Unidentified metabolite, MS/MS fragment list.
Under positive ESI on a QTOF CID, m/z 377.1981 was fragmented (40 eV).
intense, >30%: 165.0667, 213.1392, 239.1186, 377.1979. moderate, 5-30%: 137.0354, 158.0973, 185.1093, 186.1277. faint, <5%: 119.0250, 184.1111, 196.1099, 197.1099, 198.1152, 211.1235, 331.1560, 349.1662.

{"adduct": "[M+H]+", "formula": "C22H24N4O2", "smiles": "O=c1ccc(NC(=O)c2nn(-c3ccc(C)cc3C)c3c2CCC3)cn1CC"}
